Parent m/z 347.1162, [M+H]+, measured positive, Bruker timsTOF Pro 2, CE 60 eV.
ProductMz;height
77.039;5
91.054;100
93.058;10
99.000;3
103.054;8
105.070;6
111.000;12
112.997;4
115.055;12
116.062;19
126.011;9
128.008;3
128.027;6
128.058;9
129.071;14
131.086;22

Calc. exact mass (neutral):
346.1084
Which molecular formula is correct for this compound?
C18H19ClN2O3
Give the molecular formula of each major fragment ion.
131.086 C10H11+, 116.062 C9H8+, 91.054 C7H7+
Groups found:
amide, alcohol, benzene ring, aryl chloride
Structure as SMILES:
O=C(NCC(CCO)c1ccccc1)C(=O)Nc1cccc(Cl)c1
